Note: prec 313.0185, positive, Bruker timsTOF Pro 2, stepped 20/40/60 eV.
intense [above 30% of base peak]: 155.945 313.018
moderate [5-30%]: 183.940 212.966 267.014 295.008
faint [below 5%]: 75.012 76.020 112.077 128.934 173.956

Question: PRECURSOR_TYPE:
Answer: [M+H]+
Question: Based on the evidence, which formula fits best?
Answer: C12H13BrN2O3
Question: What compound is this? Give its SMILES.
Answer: O=C(O)C1CCN(C(=O)c2ccc(Br)cn2)CC1
